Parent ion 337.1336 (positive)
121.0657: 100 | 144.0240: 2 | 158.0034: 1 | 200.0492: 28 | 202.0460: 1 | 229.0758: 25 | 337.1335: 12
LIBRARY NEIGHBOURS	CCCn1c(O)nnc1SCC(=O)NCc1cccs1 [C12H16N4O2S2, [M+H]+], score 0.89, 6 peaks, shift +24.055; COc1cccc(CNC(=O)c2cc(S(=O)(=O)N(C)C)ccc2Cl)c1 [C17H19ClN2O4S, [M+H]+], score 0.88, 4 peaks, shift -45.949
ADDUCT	[M+H]+
FORMULA	C15H20N4O3S
DIAGNOSTIC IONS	121.0657 = methoxybenzyl
GROUPS	amide, methoxy, thioether, benzene ring
SMILES	S(CC(=O)NCc1ccc(OC)cc1)c1n[nH]c(=O)n1CCC
INSTRUMENT	Bruker timsTOF Pro 2
COLLISION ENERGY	20 eV
CCS	186.4
